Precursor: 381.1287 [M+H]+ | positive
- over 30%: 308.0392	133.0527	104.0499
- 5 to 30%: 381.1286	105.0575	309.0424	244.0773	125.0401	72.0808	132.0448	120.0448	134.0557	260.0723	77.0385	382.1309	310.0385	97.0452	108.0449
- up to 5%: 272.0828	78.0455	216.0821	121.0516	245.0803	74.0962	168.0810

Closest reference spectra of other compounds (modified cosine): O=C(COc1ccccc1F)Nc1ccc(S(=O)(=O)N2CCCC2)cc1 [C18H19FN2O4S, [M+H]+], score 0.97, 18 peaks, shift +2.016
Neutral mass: 380.1206
Empirical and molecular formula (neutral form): C18H21FN2O4S
Substructure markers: 77.0385 = phenyl
Sum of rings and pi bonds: 9
Write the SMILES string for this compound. CCN(CC)S(=O)(=O)c1ccc(NC(=O)COc2ccccc2F)cc1
Instrument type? Bruker timsTOF Pro 2
CE: 20/40/60 eV combined
Collision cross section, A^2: 192.5
